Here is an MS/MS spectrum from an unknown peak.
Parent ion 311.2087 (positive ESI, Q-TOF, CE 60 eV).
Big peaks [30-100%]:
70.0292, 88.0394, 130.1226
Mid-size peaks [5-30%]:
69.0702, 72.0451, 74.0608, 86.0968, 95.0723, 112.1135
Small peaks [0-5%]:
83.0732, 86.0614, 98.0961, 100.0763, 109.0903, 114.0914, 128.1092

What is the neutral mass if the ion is [M+H]+? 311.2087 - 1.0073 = 310.2014 Da.
14 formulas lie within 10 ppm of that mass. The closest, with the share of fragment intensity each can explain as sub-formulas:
C15H26N4O3 +3.0 ppm, 97%
C9H27N8O2P +6.3 ppm, 97%
C10H24F2N8O -8.7 ppm, 97%
Equal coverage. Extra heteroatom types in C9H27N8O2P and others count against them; C15H26N4O3 stands (+3.0 ppm, RDBE 5).
Subformula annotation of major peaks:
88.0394 C3H6NO2+, loss of C12H21N3O
86.0968 C5H12N+, loss of C10H15N3O3
74.0608 C3H8NO+, loss of C12H19N3O2
72.0451 C3H6NO+, loss of C12H21N3O2
70.0292 C3H4NO+, loss of C12H23N3O2
We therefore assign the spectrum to CCCC1CN(C(=O)NCc2noc(C(C)(C)C)n2)CCO1, a compound of formula C15H26N4O3.
